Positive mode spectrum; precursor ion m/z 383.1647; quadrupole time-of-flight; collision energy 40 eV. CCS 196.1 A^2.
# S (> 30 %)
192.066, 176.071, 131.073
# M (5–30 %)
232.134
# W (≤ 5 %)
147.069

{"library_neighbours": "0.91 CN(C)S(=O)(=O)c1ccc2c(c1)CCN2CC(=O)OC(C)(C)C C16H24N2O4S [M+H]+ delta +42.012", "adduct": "[M+H]+", "neutral_mass": "382.1562", "candidate_formulas": "C15H27FN2O6S (+0.1 ppm), C18H24ClFN4O2 (+0.6 ppm), C13H27ClF4N4S (-1.8 ppm), C18H26N2O5S (+3.1 ppm), C13H24ClF5N4O (+4.0 ppm); 103 CHNOPSFCl formulas within 10 ppm", "formula": "C18H26N2O5S", "fragments": "232.134 C14H18NO2+; 176.071 C10H10NO2+; 131.073 C9H9N+", "smiles": "CC(C)(C)OC(=O)CN1CCc2cc(S(=O)(=O)N3CCOCC3)ccc21"}
